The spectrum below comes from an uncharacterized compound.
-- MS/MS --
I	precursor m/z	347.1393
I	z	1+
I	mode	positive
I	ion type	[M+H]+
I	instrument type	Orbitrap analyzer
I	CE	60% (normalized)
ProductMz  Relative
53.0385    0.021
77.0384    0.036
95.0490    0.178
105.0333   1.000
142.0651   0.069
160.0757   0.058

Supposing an [M+H]+ ion, M works out to 347.1393 - 1.0073 = 346.1320 Da.
Considering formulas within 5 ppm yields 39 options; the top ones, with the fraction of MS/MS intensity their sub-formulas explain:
C21H18N2O3 +0.8 ppm, 100%
C14H18N8OS -1.2 ppm, 100%
C11H16F2N8O3 +2.0 ppm, 100%
C18H19FN2O4 -2.5 ppm, 100%
Rather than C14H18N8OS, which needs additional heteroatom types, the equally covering C21H18N2O3 is selected (+0.8 ppm, RDBE 14).
Product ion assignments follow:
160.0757 C10H10NO+, loss of C11H9NO2
142.0651 C10H8N+, loss of C11H11NO3
105.0333 C7H5O+, loss of C14H14N2O2; benzoyl
77.0384 C6H5+, loss of C15H14N2O3; phenyl
Structural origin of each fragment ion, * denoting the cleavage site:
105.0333 *C(=O)c1ccccc1
77.0384 *c1ccccc1
Our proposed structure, CCOC(=O)CC1(C#N)c2ccccc2C=CN1C(=O)c1ccccc1, matches the formula C21H18N2O3.
